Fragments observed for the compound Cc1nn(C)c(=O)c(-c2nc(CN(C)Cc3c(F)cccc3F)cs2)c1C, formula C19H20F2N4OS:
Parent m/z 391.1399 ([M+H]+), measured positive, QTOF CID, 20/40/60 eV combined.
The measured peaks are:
MAJOR	164.083 234.070 391.140
MODERATE	206.076
MINOR	177.044 203.028
Ion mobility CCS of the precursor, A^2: 186.6
